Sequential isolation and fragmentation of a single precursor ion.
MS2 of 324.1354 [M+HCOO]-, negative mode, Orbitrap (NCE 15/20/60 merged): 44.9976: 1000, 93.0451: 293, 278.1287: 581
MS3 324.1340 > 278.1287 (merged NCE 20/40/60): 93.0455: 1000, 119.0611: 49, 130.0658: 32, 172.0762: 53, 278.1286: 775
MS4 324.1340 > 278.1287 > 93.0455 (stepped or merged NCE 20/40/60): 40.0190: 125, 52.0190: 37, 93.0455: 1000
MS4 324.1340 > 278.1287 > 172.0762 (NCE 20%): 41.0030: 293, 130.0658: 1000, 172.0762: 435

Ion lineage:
C18H18N3O3- -(CH2O2)-> C17H16N3O- -(C12H11NO)-> C5H5N2-
C18H18N3O3- -(CH2O2)-> C17H16N3O- -(C6H6N2)-> C11H10NO-
formula: C17H17N3O
smiles: Cn1cc(C(=O)C2CCc3nc[nH]c3C2)c2ccccc21
name: Ramosetron
